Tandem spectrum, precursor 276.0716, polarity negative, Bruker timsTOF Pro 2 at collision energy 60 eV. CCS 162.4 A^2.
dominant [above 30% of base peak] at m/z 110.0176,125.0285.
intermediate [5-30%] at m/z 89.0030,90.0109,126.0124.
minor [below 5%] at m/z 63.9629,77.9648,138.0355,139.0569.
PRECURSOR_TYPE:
[M-H]-
Neutral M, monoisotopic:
277.0784
Which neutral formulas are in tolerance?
C11H16FNO4S (+1.7 ppm), C9H18F3NOS2 (+2.5 ppm), C7H15N7OS2 (+3.3 ppm), C6H17ClFN5O2S (+4.8 ppm), C11H11N5O4 (-8.0 ppm); 30 CHNOPSFCl formulas within 10 ppm
Elemental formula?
C11H16FNO4S
Which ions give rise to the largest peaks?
110.0176 C6H3FO-, 90.0109 C6H2O-, 89.0030 C6HO-
Structure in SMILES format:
CCOc1cc(S(=O)(=O)NCC(C)O)ccc1F
